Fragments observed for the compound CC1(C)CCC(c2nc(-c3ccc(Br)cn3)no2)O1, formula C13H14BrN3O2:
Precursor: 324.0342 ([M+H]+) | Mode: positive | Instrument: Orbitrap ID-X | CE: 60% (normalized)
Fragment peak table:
Major, 30-100%: m/z 81.0695
Moderate, 5-30%: m/z 79.0539, 173.9550
Minor, 0-5%: m/z 41.0384, 43.0541, 53.0383, 71.0852, 99.0801, 155.9442, 197.9663
